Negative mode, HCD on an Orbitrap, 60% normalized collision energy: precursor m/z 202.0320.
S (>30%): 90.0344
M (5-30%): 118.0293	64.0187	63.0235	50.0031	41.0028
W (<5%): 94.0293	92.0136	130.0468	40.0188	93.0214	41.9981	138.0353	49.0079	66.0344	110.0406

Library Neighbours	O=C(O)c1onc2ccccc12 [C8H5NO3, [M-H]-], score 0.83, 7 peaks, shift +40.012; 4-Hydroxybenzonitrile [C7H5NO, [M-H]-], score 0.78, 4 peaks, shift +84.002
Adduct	[M-H]-
Formula	C8H7F2NO3
Fragments	130.0468 C6H6F2N-; 118.0293 C7H4NO-; 94.0293 C5H4NO-; 92.0136 C5H2NO-; 90.0344 C6H4N-; 64.0187 C4H2N-
Groups	carboxylic acid; pyridine
Smiles	O=C(O)c1ccn(CC(F)F)c(=O)c1
